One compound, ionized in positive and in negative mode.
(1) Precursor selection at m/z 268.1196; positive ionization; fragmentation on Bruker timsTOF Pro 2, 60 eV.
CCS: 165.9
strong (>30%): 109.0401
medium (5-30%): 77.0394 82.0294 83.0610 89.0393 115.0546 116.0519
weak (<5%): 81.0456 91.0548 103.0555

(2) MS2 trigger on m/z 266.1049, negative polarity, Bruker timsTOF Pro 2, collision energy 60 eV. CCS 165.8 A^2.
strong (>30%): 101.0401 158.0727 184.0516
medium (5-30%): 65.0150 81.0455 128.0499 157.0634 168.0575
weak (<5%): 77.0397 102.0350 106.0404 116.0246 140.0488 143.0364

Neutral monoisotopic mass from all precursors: 267.1123 from 268.1196 as [M+H]+; 267.1122 from 266.1049 as [M-H]-.
Question: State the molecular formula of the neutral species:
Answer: C14H13N5O
Question: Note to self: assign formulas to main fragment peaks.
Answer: from the [M+H]+ precursor, 109.0401 C5H5N2O+, 83.0610 C4H7N2+, 77.0394 C6H5+
Question: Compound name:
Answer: 1-methyl-N-(3-phenyl-1H-pyrazol-5-yl)-1H-pyrazole-4-carboxamide
Question: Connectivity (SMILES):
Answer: Cn1cc(C(=O)Nc2cc(-c3ccccc3)n[nH]2)cn1
